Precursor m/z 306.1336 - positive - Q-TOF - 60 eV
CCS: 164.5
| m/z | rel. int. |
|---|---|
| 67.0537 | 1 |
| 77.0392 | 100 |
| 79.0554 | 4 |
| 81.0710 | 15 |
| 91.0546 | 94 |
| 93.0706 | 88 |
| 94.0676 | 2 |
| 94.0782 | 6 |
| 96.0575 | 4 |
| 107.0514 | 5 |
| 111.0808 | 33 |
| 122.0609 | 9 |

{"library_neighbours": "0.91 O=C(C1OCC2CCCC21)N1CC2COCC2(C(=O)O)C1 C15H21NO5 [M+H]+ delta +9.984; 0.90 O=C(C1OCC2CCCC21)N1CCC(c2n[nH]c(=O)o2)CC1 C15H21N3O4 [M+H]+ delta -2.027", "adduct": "[M+H]+", "candidate_formulas": "C16H19NO5 (0.0 ppm), C12H15F4N5 (-0.1 ppm), C7H21F2N7S2 (-1.5 ppm); 31 CHNOPSFCl formulas within 10 ppm", "formula": "C16H19NO5", "groups": "carboxylic acid; amide; furan", "smiles": "O=C(O)C1c2ccoc2CCN1C(=O)C1OCC2CCCC21"}
